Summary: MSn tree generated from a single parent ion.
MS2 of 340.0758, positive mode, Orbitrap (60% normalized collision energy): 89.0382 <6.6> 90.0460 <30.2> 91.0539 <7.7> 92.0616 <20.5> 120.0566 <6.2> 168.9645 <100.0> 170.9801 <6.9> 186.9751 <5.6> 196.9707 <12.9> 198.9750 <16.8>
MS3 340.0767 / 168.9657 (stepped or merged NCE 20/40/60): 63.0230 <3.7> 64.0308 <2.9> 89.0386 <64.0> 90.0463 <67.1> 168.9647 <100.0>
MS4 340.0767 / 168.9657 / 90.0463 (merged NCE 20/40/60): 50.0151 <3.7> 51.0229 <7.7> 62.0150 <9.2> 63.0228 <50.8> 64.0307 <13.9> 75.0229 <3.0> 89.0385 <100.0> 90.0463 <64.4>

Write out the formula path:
C13H19BrN5O+, minus C6H13N5O gives C7H6Br+, minus Br gives C7H6+
Q: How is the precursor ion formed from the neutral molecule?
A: [M+H]+
Q: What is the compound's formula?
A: C13H18BrN5O
Q: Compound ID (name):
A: N-(5-bromo-2-methoxybenzyl)-2-butyl-2H-tetrazol-5-amine
Q: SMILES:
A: CCCCn1nnc(NCc2cc(Br)ccc2OC)n1
